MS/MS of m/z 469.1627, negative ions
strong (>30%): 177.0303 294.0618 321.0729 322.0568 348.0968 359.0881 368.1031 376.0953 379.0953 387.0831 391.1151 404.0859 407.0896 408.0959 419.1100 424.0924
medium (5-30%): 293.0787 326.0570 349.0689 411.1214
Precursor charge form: [M-H]-. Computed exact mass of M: 470.1714. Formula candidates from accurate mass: C17H29ClF6N4S (-1.3 ppm), C27H29Cl2FN2 (+1.7 ppm), C22H23FN6O5 (-3.0 ppm), C17H29ClF2N6O3S (+4.5 ppm), C23H27FN6S2 (-4.9 ppm); 152 CHNOPSFCl formulas within 5 ppm. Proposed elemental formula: C22H23FN6O5. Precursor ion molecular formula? C22H22FN6O5-. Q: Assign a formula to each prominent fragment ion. 419.1100 C20H15N6O5-, 391.1151 C19H15N6O4-, 359.0881 C18H11N6O3-. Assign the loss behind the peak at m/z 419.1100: C2H7F. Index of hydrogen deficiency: 14. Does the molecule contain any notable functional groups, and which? lactam; methoxy; aniline nitrogen; benzene ring; pyridine; pyrimidine; aryl fluoride. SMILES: COc1cc(Nc2ncc(F)c(Nc3ccc4c(n3)NC(=O)C(C)(C)O4)n2)cc(OC)c1OC. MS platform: Orbitrap ID-X. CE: NCE 60%.
